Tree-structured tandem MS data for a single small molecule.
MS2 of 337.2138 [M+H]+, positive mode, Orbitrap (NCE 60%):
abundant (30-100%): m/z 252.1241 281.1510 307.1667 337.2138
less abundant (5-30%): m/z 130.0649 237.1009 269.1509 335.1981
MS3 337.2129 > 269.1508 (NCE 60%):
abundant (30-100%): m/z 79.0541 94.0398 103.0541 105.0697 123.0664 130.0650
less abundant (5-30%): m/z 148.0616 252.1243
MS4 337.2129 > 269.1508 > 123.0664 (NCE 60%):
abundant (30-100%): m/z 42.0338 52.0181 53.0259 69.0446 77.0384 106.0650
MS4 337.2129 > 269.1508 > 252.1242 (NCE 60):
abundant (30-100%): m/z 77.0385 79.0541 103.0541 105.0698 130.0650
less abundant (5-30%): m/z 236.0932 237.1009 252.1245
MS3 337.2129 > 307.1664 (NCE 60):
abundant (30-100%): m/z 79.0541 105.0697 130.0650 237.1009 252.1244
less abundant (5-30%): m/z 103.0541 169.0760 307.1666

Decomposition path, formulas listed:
C19H25N6+ -(C5H8)-> C14H17N6+ -(H3N)-> C14H14N5+
C19H25N6+ -(C2H6)-> C17H19N6+
Question: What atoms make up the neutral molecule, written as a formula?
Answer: C19H24N6
Question: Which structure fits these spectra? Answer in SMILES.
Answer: Cc1ccc(Nc2nc(N3CCCCC3)nc3c2cnn3C)c(C)c1
